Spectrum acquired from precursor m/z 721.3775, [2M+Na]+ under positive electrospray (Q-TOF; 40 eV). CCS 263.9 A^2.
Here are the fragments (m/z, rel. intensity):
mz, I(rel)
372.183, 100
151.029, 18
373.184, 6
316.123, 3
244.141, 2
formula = C17H27N5OS
smiles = c1c(C(C)(C)C)nn(C(C)(C)C)c1NC(=O)N(C)Cc1nccs1
